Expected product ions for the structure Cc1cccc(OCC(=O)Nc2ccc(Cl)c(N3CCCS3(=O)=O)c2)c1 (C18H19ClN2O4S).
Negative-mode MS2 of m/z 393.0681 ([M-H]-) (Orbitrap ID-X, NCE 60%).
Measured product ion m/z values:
63.9618=5
107.0496=100
154.0057=15
243.0684=40
